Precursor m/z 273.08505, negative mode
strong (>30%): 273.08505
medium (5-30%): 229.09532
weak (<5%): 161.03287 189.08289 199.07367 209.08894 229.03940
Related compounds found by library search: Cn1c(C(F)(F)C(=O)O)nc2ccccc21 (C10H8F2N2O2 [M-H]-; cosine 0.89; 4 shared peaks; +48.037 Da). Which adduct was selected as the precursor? [M-H]-. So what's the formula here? C12H13F3N2O2. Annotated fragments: 229.09532 C11H12F3N2-, 209.08894 C11H11F2N2-, 189.08289 C11H10FN2-. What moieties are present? carboxylic acid; pyridine; piperidine; trifluoromethyl. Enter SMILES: O=C(O)C1CCN(c2ccc(C(F)(F)F)cn2)CC1. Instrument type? Orbitrap ID-X. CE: 20% (normalized).
